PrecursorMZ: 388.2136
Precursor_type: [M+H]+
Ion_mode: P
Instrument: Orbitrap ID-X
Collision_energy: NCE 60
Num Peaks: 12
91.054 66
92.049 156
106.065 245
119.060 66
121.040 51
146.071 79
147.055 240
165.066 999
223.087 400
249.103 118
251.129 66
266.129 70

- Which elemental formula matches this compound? C23H25N5O
- Inferred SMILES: O=C(NCCc1cccnc1)c1cccnc1N1CCNC(c2ccccc2)C1
- Proposed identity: 2-(3-PHENYLPIPERAZIN-1-YL)-N-[2-(PYRIDIN-3-YL)ETHYL]PYRIDINE-3-CARBOXAMIDE
